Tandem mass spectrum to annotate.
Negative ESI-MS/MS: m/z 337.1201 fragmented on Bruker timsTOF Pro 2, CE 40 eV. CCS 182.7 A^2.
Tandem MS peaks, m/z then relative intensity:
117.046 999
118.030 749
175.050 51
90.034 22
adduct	[M-H]-
neutral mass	338.1267
precursor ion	C19H17N2O4-
fragments	175.050 C9H7N2O2-; 118.030 C7H4NO-
formula	C19H18N2O4
rdbe	12
groups	carboxylic acid, amide, nitrile, benzene ring
smiles	Cc1ccc(C(CC(=O)O)NC(=O)COc2ccc(C#N)cc2)cc1
